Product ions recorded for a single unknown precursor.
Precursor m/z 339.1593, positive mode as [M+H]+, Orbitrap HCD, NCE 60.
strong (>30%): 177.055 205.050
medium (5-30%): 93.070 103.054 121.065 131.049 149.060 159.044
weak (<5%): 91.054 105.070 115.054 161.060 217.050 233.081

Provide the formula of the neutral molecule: C21H22O4
Identify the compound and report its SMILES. O(CC)c1ccc2c(C)c(Cc3ccccc3)c(=O)oc2c1OCC
